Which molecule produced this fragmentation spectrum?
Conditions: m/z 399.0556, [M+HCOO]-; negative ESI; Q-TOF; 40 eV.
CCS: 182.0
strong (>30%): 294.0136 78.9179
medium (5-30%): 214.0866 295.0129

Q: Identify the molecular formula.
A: C15H19BrN2O3
Q: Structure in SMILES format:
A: Cc1cc(Br)cc(C(=O)N2CCCC(O)(CC(N)=O)C2)c1
